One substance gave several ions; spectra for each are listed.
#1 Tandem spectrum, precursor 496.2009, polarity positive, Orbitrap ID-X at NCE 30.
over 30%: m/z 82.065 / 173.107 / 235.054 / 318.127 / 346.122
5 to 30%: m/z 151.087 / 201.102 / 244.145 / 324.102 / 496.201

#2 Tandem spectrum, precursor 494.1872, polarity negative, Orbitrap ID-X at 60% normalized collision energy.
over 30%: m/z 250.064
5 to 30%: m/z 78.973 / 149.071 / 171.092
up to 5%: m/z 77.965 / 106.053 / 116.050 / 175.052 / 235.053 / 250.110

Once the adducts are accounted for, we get 495.1936 from 496.2009 as [M+H]+; 495.1945 from 494.1872 as [M-H]-.
FORMULA: C25H29N5O4S
FRAGMENTS: from the [M-H]- precursor, 78.973 HNO2S-
SMILES: CC(=O)Nc1ccc(NC(=O)C2CCN(S(=O)(=O)c3c(C)nn(-c4ccccc4)c3C)CC2)cc1
NAME: 1-[(3,5-DIMETHYL-1-PHENYL-1H-PYRAZOL-4-YL)SULFONYL]-N-(4-ACETAMIDOPHENYL)PIPERIDINE-4-CARBOXAMIDE
